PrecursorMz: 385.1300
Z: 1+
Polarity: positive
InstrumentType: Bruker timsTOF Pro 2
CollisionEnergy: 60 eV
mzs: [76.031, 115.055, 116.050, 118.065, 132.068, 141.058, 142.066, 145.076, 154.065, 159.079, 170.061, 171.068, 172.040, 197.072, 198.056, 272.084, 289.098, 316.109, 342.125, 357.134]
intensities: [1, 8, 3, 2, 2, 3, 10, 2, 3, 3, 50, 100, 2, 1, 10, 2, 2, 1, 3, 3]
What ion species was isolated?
[M+H]+
Exact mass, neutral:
384.1222
Which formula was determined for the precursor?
C22H17N4O3+
Which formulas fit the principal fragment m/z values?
198.056 C12H8NO2+; 170.061 C11H8NO+; 142.066 C10H8N+
Determine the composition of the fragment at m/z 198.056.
C12H8NO2+
Anyone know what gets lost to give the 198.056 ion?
C10H9N3O
Chemical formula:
C22H16N4O3
double_bond_equivalents:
17
Which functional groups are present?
amide, benzene ring, pyridine, pyrimidine
SMILES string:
O=C(Nc1ccc(Oc2ncccn2)cc1)c1cccc(Oc2ccncc2)c1
